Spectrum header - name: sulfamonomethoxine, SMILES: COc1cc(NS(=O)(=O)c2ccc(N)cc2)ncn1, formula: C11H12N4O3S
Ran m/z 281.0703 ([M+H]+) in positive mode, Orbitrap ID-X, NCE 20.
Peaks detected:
> [92.049]=0.08
> [108.044]=0.13
> [126.066]=0.23
> [156.011]=0.87
> [188.012]=0.08
> [215.092]=0.23
> [281.070]=1.00
